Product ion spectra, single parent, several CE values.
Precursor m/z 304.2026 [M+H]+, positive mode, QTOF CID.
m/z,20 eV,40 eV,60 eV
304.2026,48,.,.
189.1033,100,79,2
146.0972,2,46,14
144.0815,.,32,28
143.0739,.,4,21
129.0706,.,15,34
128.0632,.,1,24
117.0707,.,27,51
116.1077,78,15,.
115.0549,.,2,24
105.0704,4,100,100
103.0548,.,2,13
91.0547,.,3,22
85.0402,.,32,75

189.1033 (C11H13N2O+) is most intense at low collision energy but is overtaken by 105.0704 (C8H9+) at high collision energy.
Question: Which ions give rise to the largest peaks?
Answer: 189.1033 C11H13N2O+, 146.0972 C10H12N+, 144.0815 C10H10N+, 143.0739 C10H9N+, 129.0706 C10H9+, 128.0632 C10H8+, 117.0707 C9H9+, 116.1077 C6H14NO+
Question: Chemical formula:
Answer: C17H25N3O2
Question: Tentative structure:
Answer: c1cccc2c1CC(CNC(=O)N1CC(C(C)(C)O)C1)NC2
